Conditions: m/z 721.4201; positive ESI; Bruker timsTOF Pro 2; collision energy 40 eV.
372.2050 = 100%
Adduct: [2M+Na]+
Formula: C22H27N3O
